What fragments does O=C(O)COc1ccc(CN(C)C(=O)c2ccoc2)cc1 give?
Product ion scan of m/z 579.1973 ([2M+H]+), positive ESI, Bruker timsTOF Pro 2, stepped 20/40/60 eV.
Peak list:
95.0151:6 95.0217:3 107.0505:15 165.0554:100 290.1035:72
CCS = 221.5
